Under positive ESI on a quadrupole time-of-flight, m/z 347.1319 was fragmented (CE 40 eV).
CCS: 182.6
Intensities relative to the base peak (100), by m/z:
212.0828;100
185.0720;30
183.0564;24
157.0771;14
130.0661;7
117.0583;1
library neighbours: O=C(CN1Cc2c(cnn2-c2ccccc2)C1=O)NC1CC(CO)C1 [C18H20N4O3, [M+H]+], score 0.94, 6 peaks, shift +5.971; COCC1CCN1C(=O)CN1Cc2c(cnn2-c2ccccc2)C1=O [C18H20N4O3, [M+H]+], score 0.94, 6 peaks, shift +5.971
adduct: [M+H]+
formula: C17H16F2N4O2
smiles: O=C(CN1Cc2c(cnn2-c2ccccc2)C1=O)N1CC(C(F)F)C1
